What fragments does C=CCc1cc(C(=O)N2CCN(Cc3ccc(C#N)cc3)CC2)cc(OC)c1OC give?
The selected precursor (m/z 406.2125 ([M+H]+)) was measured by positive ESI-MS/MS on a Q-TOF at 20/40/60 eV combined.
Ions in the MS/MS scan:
406.214, 2 [C24H28N3O3+] | 205.087, 100 [C12H13O3+] | 162.068, 3 | 147.045, 2 [C9H7O2+] | 146.073, 7 |
145.065, 3 [C10H9O+] | 133.065, 4 [C9H9O+] | 131.049, 7 [C9H7O+] | 119.049, 4 [C8H7O+] | 117.070, 4 [C9H9+] |
115.055, 5 [C9H7+] | 103.054, 4 [C8H7+] | 91.054, 6 [C7H7+]
